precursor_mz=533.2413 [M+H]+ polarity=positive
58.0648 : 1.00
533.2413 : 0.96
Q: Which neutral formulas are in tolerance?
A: C24H41ClF4N2S2 (+0.8 ppm), C27H29FN8O3 (-1.2 ppm), C23H40ClF3N2O4S (-1.7 ppm); 170 CHNOPSFCl formulas within 5 ppm
Q: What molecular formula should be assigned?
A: C27H29FN8O3
Q: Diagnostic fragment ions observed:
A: 58.0648 = dimethyliminium
Q: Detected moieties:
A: amide, methoxy, tertiary amine, aniline nitrogen, benzene ring, pyrimidine, aryl fluoride
Q: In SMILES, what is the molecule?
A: CNC(=O)c1c(F)cccc1Nc1nc(Nc2cc3c(cc2OC)CCN3C(=O)CN(C)C)nc2[nH]ccc12
Q: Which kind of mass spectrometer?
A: Orbitrap ID-X
Q: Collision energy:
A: NCE 15
